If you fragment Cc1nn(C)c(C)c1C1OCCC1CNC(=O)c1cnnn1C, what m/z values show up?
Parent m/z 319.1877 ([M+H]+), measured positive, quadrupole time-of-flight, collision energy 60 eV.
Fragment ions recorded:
Mass = 70.065, 82.029, 82.065, 83.049, 94.066, 108.081, 109.076, 111.092, 123.092, 133.076, 135.092, 137.072, 137.107, 139.062, 139.087, 147.092, 149.108, 151.123, 163.124, 181.135
abundance = 5, 100, 6, 24, 8, 5, 13, 37, 21, 4, 21, 6, 4, 5, 7, 10, 16, 9, 4, 3
